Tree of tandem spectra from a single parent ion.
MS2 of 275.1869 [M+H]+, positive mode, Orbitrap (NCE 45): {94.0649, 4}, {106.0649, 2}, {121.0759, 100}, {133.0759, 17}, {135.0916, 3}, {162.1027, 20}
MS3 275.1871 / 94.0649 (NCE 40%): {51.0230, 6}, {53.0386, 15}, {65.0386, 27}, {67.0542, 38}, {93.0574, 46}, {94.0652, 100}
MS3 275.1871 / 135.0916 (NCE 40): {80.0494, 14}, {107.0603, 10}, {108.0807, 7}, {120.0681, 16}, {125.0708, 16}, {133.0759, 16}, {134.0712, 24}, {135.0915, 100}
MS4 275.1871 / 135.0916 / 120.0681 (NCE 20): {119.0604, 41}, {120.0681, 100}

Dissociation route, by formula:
C15H23N4O+, minus C9H15N3O gives C6H8N+
C15H23N4O+, minus C7H12N2O gives C8H11N2+, minus CH3 gives C7H8N2+
Based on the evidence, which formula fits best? C15H22N4O
Report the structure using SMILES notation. Nc1ccnc2c1CN(CC(=O)NCC1CCC1)CC2
